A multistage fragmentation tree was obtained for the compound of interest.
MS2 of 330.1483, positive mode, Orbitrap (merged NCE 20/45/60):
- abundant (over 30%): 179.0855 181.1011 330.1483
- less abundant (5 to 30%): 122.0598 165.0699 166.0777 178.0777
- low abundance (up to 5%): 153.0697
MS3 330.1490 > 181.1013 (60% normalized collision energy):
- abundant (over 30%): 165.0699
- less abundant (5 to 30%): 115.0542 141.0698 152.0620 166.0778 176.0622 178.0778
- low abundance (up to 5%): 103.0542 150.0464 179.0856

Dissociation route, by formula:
C22H20NO2+ -(C8H7NO2)-> C14H13+
{"adduct": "[M+H]+", "formula": "C22H19NO2", "smiles": "COc1ccc(NC(=O)C2(C)c3ccccc3-c3ccccc32)cc1"}
